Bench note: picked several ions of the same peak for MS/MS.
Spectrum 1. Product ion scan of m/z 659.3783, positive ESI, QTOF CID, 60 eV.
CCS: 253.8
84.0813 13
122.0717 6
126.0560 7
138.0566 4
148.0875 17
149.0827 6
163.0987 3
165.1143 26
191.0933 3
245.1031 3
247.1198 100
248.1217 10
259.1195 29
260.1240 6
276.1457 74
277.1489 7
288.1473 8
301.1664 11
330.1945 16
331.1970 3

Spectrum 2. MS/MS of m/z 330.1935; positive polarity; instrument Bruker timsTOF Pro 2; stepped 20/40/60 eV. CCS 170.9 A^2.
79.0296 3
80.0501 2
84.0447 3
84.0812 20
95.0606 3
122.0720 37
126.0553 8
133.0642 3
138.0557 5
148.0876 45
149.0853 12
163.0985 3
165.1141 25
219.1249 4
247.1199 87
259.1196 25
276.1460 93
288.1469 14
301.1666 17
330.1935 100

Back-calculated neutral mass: 329.1855 from 659.3783 as [2M+H]+; 329.1862 from 330.1935 as [M+H]+.
{"formula": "C17H23N5O2", "fragments": "from the [M+H]+ precursor, 276.1460 C13H18N5O2+; 247.1199 C12H15N4O2+; 165.1141 C8H13N4+; 148.0876 C8H10N3+; 122.0720 C6H8N3+", "smiles": "C1(C(=O)N2CCN(c3ncccn3)CC2)CC(=O)N(CC2CC2)C1"}
